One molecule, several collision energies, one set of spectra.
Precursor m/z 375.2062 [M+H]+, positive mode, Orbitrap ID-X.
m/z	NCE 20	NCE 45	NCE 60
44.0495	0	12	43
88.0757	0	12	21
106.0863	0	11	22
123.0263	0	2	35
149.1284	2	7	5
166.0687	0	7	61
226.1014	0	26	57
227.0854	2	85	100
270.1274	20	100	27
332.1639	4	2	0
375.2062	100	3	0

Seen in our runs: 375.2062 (C16H31N4O4S+) tops the low-energy scan, 227.0854 (C10H15N2O2S+) tops the high-energy scan.
FRAGMENTS	270.1274 C12H20N3O2S+; 227.0854 C10H15N2O2S+; 226.1014 C10H16N3OS+; 166.0687 C9H12NS+; 123.0263 C7H7S+; 106.0863 C4H12NO2+; 88.0757 C4H10NO+; 44.0495 C2H6N+
FORMULA	C16H30N4O4S
SMILES	NCCOCCOCCNC(=O)CCCCC1SCC2NC(=O)NC21
